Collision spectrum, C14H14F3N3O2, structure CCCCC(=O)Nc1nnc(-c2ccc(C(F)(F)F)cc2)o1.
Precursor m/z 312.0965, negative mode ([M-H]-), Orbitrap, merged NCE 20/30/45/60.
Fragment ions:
mass  intensity
41.0141  7
125.0718  98
137.0205  13
157.0270  8
185.0330  14
213.0282  53
228.0391  4
312.0963  100
